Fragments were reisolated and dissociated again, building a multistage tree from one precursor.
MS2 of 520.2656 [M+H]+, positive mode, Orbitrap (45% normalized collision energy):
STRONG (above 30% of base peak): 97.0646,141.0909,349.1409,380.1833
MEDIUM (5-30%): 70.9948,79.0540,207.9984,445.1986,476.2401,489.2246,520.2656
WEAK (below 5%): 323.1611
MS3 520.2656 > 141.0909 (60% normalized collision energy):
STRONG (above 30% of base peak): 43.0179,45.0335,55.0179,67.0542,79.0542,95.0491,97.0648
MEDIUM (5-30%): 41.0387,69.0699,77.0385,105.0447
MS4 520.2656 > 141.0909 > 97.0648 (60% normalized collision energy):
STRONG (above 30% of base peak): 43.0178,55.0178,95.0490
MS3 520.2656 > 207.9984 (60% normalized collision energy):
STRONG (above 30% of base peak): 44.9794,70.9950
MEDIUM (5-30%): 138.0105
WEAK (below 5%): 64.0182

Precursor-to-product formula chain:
C27H34N7O4+ -(C19H21N7O2)-> C8H13O2+ -(C2H4O)-> C6H9O+
- Molecular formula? C27H33N7O4
- Classification: N-phenylureas
- Predicted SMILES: CNC(=O)Nc1ccc(-c2nc(N3CC4CCC(C3)O4)c3cnn(C4CCC5(CC4)OCCO5)c3n2)cc1
